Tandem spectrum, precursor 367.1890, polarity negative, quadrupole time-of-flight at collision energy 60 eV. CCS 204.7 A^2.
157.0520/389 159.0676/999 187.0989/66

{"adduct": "[M-H]-", "neutral_mass": "368.1961", "candidate_formulas": "C19H24N6O2 (+0.5 ppm), C18H37ClOS2 (-3.1 ppm), C17H34FO3PS (+3.4 ppm), C18H29ClN4O2 (-4.4 ppm), C14H30FN4O4P (-7.0 ppm); 54 CHNOPSFCl formulas within 10 ppm", "formula": "C19H24N6O2", "groups": "amide; pyridine", "smiles": "CCCc1noc(CCCC(=O)Nc2ccc3nnc(C4CCC4)n3c2)n1"}
